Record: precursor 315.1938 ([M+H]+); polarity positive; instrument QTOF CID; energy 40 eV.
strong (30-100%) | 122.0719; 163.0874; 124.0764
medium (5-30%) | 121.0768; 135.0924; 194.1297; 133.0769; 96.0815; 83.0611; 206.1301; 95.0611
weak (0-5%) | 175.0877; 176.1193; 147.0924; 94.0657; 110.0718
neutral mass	314.1855
formula	C16H22N6O
fragments	194.1297 C10H16N3O+; 163.0874 C9H11N2O+; 135.0924 C8H11N2+; 133.0769 C8H9N2+; 124.0764 C7H10NO+; 122.0719 C6H8N3+; 121.0768 C7H9N2+; 96.0815 C6H10N+
rdbe	9
smiles	C1(c2nccn2C)C(CNc2cc(C)ncn2)CCC(=O)N1C
